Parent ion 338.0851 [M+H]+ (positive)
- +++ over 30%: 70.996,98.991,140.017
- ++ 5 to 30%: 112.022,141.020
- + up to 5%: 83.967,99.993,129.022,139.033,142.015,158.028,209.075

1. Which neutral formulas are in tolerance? C13H21Cl2N3OS (-1.2 ppm), C16H16FNO4S (-1.7 ppm), C14H16ClN5OS (+4.2 ppm), C11H19F4NO2S2 (-4.5 ppm); 87 CHNOPSFCl formulas within 10 ppm
2. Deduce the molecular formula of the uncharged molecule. C14H16ClN5OS
3. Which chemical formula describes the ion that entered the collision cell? C14H17ClN5OS+
4. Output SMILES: Cc1nc(C(=O)N2CCN(c3ncncc3Cl)CC2)c(C)s1
5. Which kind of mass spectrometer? Bruker timsTOF Pro 2
6. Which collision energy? 60 eV
